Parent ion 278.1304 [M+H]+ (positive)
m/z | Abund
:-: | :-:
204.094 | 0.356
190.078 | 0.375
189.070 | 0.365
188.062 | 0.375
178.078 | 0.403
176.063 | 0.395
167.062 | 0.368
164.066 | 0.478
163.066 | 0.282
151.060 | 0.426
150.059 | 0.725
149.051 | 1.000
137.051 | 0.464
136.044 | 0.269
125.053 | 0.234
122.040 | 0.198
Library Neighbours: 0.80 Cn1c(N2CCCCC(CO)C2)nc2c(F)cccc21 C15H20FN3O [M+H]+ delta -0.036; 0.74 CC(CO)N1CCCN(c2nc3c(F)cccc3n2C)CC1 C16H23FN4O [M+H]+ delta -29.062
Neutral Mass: 277.1227
Candidate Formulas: C9H19F4N3S (-1.7 ppm), C14H16FN3O2 (+1.7 ppm), C12H21FNO3P (-4.3 ppm), C13H21ClFNO2 (-4.9 ppm), C17H15N3O (+5.8 ppm); 17 CHNOPSFCl formulas within 10 ppm
Formula: C14H16FN3O2
Fragments: 150.059 C8H7FN2+, 149.051 C8H6FN2+, 137.051 C7H6FN2+
Smiles: c1cc(F)c2nc(N3CCCC(C(=O)O)C3)n(C)c2c1
Instrument: Bruker timsTOF Pro 2
Collision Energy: 60 eV
Ccs: 157.3
